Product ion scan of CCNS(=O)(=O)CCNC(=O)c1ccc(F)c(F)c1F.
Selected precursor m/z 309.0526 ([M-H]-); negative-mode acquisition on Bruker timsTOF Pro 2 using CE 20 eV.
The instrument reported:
**+++ (> 30 %)** 108.013,177.034,309.053
**++ (5–30 %)** 64.971,131.012
**+ (≤ 5 %)** 134.026
Ion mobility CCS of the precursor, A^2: 160.7
